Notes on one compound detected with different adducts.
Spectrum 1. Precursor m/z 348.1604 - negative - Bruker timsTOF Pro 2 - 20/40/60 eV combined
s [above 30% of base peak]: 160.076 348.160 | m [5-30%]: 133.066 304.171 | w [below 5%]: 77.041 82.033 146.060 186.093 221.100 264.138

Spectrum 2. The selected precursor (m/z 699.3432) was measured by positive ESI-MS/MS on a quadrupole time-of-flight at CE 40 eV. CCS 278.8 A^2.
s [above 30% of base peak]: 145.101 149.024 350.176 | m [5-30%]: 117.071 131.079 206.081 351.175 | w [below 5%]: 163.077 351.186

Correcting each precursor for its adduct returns 349.1677 from 348.1604 as [M-H]-; 349.1680 from 699.3432 as [2M+H]+.
FORMULA	C22H23NO3
FRAGMENTS	from the [M-H]- precursor, 304.171 C21H22NO-, 264.138 C18H18NO-, 160.076 C10H10NO-, 146.060 C9H8NO-, 77.041 C6H5-
SMILES	c1(C)ccccc1C1CC(N(C(=O)c2ccc(C(=O)O)cc2)C2CC2)C1
